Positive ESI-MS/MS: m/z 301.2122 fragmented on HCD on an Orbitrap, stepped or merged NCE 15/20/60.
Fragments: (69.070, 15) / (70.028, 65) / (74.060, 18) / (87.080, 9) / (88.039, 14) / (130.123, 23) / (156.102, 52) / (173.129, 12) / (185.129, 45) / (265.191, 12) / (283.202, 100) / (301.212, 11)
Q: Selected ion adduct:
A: [M+H]+
Q: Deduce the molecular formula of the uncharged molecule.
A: C15H28N2O4
Q: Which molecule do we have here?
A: N-[2-(4-hydroxyoxan-4-yl)ethyl]-2-(propan-2-yl)morpholine-4-carboxamide
Q: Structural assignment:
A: CC(C)C1CN(C(=O)NCCC2(O)CCOCC2)CCO1
